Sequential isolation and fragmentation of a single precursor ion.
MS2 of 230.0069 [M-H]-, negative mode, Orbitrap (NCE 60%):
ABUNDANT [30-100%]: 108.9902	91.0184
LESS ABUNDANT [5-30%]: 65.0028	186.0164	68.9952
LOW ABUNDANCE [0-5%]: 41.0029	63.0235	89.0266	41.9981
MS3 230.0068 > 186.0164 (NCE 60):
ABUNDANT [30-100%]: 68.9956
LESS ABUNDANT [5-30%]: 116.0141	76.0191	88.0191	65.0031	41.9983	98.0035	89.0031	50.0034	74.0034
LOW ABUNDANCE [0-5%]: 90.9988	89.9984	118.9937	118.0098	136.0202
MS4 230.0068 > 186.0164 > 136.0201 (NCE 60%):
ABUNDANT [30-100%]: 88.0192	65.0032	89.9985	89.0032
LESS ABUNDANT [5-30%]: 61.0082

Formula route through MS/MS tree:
C9H3F3NO3- -(CO2)-> C8H3F3NO- -(CF2)-> C7H3FNO-
Question: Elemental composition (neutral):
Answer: C9H4F3NO3
Question: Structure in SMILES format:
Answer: O=C(O)c1ccc2nc(C(F)(F)F)oc2c1
